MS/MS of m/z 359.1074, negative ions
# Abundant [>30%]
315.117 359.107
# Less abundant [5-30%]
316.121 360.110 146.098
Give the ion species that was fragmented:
[M-H]-
Elemental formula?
C18H20N2O4S
Q: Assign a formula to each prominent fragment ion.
315.117 C17H19N2O2S-; 146.098 C10H12N-
What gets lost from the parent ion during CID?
CO2 (carbon dioxide) to 315.117
Annotated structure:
O=C(O)c1ccc(S(=O)(=O)NCCN2CCc3ccccc3C2)cc1
Which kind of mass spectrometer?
Bruker timsTOF Pro 2
Which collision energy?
20 eV
Collision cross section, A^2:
183.4
